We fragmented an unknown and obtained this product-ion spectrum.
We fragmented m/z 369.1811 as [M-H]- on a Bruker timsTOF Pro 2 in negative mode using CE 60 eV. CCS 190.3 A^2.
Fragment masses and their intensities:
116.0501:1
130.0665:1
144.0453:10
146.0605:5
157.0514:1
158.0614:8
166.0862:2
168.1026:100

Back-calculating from [M-H]-, 369.1811 + 1.0073 yields a neutral mass of 370.1884 Da.
Elemental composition C21H26N2O4 (-2.4 ppm, RDBE 10), picked from 61 formulas within 10 ppm.
Here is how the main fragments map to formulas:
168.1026 C9H14NO2-, loss of C12H11NO2
158.0614 C10H8NO-, loss of C11H17NO3
146.0605 C9H8NO-, loss of C12H17NO3
144.0453 C9H6NO-, loss of C12H19NO3
Note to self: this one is C1CCC2C(C1)CC(C(=O)O)N2C(=O)CCC1Cc2ccccc2NC1=O, C21H26N2O4.
